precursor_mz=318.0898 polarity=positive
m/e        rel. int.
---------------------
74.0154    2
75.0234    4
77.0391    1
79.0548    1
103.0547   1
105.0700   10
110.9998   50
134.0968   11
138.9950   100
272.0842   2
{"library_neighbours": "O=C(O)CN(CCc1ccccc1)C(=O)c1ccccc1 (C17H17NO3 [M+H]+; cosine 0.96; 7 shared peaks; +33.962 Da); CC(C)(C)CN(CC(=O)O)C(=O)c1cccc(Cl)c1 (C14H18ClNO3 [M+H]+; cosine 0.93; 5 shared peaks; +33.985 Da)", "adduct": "[M+H]+", "candidate_formulas": "C17H16ClNO3 (+2.1 ppm), C15H13ClFN5 (-5.8 ppm), C10H15N5O5S (+9.9 ppm); 60 CHNOPSFCl formulas within 10 ppm", "formula": "C17H16ClNO3", "fragments": "138.9950 C7H4ClO+, 134.0968 C9H12N+, 110.9998 C6H4Cl+, 105.0700 C8H9+, 75.0234 C6H3+", "smiles": "O=C(O)CN(CCc1ccccc1)C(=O)c1ccc(Cl)cc1", "instrument": "Bruker timsTOF Pro 2", "collision_energy": "stepped 20/40/60 eV", "ccs": "170.5"}
